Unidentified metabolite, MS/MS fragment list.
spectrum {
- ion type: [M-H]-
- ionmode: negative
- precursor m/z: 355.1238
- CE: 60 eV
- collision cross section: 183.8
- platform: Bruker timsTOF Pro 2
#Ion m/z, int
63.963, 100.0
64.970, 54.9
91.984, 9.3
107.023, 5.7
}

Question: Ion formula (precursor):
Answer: C18H19N4O2S-
Question: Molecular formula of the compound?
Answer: C18H20N4O2S
Question: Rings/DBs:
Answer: 11
Question: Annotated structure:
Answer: O=S(=O)(Cc1cccc2cccnc12)NCC1CCc2nccn2C1
